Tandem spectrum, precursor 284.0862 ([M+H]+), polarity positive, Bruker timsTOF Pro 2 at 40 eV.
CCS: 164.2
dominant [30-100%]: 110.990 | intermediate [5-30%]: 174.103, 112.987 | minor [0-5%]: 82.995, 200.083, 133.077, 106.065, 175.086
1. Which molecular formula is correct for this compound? C15H13N3OS
2. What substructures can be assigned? amide, benzene ring, thiophene, pyrazole
3. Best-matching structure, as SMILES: c1(C(=O)Nc2cc(C)nn2-c2ccccc2)cccs1
